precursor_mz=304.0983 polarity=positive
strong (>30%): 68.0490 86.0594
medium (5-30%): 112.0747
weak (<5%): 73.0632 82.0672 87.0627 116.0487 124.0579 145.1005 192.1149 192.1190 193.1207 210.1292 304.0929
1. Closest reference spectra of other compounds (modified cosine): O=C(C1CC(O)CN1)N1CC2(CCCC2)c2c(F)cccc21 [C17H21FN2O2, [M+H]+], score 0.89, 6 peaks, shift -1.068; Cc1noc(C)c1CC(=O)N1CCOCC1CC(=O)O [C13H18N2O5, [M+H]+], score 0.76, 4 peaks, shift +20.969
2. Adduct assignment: [M+Na]+
3. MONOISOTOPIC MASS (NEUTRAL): 281.1086
4. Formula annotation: C14H19NO3S
5. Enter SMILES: Cc1ccc(S(=O)(=O)CCNC(=O)C2CC2)cc1C
6. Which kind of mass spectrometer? Bruker timsTOF Pro 2
7. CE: 40 eV
8. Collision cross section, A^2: 173.6
